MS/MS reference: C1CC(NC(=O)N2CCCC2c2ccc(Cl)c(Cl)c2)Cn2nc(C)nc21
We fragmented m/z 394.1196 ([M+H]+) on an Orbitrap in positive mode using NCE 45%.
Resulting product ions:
n|mass|rel_int
1|199.0073|8
2|179.0924|100
3|164.0384|3
4|136.0866|8
